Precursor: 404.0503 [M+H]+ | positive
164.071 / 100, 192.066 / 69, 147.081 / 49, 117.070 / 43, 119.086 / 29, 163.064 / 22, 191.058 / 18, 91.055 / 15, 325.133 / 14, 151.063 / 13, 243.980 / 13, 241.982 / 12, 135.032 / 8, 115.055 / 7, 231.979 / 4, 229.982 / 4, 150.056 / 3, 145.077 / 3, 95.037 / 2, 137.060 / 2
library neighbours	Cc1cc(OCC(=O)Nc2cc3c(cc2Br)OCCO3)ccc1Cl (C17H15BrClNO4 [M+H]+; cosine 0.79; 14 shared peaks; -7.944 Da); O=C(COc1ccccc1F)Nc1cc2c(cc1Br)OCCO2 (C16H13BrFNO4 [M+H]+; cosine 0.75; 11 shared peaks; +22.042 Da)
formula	C19H18BrNO4
fragments	192.066 C10H10NO3+; 164.071 C9H10NO2+; 147.081 C10H11O+
diagnostic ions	91.055 = benzyl/tropylium
smiles	C1CCc2ccc(OCC(=O)Nc3cc4c(cc3Br)OCCO4)cc21
instrument	Bruker timsTOF Pro 2
collision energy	40 eV
ccs	191.3
